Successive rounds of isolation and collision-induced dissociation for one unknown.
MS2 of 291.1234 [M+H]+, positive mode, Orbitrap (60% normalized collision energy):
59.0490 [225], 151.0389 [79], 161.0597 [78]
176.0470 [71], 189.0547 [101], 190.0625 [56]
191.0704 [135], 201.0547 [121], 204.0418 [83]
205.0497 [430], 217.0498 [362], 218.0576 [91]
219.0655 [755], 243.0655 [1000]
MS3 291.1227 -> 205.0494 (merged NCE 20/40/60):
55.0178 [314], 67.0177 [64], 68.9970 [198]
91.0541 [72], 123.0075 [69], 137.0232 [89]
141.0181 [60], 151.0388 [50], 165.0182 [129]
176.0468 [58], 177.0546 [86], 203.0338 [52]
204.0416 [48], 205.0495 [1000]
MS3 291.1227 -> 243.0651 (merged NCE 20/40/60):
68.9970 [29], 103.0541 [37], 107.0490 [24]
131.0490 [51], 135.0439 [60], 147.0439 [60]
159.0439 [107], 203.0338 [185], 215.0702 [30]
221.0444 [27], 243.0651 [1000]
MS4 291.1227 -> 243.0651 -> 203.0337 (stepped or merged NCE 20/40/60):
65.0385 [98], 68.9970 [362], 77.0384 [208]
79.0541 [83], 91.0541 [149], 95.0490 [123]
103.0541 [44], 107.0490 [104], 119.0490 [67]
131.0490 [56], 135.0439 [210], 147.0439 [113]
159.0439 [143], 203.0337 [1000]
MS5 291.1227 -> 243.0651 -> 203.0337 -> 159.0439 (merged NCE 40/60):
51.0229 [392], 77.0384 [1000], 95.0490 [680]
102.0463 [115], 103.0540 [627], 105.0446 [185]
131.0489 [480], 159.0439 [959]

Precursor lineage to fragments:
C16H19O5+ -(C5H10O)-> C11H9O4+
C16H19O5+ -(C2H8O)-> C14H11O4+ -(C3H4)-> C11H7O4+ -(CO2)-> C10H7O2+
{"formula": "C16H18O5", "smiles": "COc1c2c(cc3oc(C)cc(=O)c13)OC(C(C)(C)O)C2", "name": "5-O-Methylvisamminol", "main_family": "Apiaceae"}
